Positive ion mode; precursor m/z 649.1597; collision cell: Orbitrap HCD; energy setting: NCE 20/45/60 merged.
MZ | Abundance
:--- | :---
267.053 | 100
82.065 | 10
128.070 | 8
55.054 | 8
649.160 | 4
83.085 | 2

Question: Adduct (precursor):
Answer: [M+H]+
Question: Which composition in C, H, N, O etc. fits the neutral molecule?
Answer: C29H34Cl2N6O3S2
Question: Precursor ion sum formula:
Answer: C29H35Cl2N6O3S2+
Question: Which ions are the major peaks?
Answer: 267.053 C12H12ClN2O3+; 128.070 C6H10NO2+; 82.065 C5H8N+
Question: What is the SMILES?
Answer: O=C(Nc1nc(-c2cc(Cl)cs2)c(N2CCN(C3CCCCC3)CC2)s1)c1cnc(N2CCC(C(=O)O)CC2)c(Cl)c1
Question: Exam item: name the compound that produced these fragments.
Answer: Avatrombopag
